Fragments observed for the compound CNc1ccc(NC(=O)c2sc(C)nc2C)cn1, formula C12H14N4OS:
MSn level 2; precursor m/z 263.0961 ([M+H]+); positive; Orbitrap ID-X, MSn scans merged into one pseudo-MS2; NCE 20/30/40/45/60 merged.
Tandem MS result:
m/z:
53.026 70.995 80.037 96.068 107.048 108.055 109.063 112.021 114.037 125.071 135.043 140.016 148.050 150.066 263.096
Abund:
3 9 10 4 2 2 4 18 4 3 22 17 3 42 100
